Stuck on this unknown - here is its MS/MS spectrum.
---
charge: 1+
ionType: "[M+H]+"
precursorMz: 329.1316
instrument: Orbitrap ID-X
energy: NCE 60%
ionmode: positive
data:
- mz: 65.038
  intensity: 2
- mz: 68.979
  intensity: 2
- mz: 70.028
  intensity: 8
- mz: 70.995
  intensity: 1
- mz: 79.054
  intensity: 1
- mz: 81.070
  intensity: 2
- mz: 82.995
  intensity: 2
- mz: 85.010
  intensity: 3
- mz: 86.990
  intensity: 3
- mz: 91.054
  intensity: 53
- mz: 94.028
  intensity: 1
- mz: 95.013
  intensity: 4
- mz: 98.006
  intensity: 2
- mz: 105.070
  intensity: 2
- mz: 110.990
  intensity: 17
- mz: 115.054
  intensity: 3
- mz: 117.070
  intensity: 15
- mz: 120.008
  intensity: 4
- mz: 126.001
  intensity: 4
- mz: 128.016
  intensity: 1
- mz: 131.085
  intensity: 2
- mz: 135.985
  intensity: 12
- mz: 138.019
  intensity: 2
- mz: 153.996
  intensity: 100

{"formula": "C18H20N2O2S", "groups": "amide; benzene ring; pyrrolidine; thiophene", "smiles": "C(Cc1ccccc1)C1CCCN1C(=O)c1cc(C(N)=O)cs1"}
